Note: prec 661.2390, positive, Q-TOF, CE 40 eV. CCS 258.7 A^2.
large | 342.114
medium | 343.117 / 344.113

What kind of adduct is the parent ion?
[2M+Na]+
Predicted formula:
C17H21NO3S
Interpreted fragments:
342.114 C17H21NNaO3S+
